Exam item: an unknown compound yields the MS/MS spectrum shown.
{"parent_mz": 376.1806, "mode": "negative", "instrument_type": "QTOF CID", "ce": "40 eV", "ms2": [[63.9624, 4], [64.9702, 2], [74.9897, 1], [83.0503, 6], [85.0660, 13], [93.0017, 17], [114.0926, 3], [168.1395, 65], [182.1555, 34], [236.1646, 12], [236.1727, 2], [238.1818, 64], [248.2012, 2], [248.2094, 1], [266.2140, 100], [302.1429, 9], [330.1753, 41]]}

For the [M+HCOO]- case the neutral comes to 376.1806 - 44.9982 = 331.1824 Da.
Filtering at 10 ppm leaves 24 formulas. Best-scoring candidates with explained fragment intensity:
C15H27FN3O2P -0.3 ppm, 87%
C16H27ClFN3O -0.8 ppm, 87%
C16H29NO4S +2.0 ppm, 95%
C17H30FNS2 +6.1 ppm, 87%
C16H30ClN3S -7.5 ppm, 82%
Assigned: C16H29NO4S; ppm error +2.0; rings + double bonds 3.
With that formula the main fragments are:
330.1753 C16H28NO4S-, loss of formic acid from the adduct (CH2O2)
302.1429 C14H24NO4S-, loss of C3H6O2
266.2140 C16H28NO2-, loss of CH2O4S
238.1818 C14H24NO2-, loss of C3H6O4S
236.1646 C14H22NO2-, loss of C3H8O4S
182.1555 C11H20NO-, loss of C6H10O5S
168.1395 C10H18NO-, loss of C7H12O5S
93.0017 C2H5O2S-, loss of C15H25NO4
85.0660 C5H9O-, loss of C12H21NO5S
Here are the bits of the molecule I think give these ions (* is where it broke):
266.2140 *CCC(O)(CC*)CNC(=O)CCCC1CCCCC1
182.1555 *CNC(=O)CCCC1CCCCC1
168.1395 *NC(=O)CCCC1CCCCC1
It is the C16H29NO4S compound drawn as C1CCCC(CCCC(=O)NCC2(O)CCS(=O)(=O)CC2)C1.
